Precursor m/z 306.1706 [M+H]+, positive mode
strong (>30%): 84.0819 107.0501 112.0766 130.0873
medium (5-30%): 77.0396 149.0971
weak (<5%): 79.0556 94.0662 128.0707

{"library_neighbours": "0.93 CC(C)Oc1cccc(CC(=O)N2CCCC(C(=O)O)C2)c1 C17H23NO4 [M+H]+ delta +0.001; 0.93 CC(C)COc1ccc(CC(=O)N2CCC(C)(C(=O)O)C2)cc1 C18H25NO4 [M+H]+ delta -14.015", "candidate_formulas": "C17H23NO4 (+2.0 ppm), C12H24ClN5O2 (+4.8 ppm), C15H20FN5O (-6.1 ppm); 18 CHNOPSFCl formulas within 10 ppm", "formula": "C17H23NO4", "diagnostic_ions": "84.0819 = tetrahydropyridinium (piperidine type); 77.0396 = phenyl", "groups": "carboxylic acid; amide; benzene ring; piperidine", "name": "1-{2-[3-(propan-2-yloxy)phenyl]acetyl}piperidine-4-carboxylic acid", "smiles": "c1ccc(OC(C)C)cc1CC(=O)N1CCC(C(=O)O)CC1", "instrument": "Bruker timsTOF Pro 2", "collision_energy": "40 eV", "ccs": "179.7"}
